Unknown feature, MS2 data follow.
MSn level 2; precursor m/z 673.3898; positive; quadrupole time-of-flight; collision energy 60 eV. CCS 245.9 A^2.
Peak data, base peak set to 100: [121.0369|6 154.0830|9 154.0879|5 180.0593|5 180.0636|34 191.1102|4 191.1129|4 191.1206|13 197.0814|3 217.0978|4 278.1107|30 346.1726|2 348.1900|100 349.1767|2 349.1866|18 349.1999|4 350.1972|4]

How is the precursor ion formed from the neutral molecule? [2M+Na]+
Q: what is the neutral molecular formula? C16H27N3O4
What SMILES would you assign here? CCC(CC)c1cc(CNC(=O)NCC2CCC(CO)O2)on1
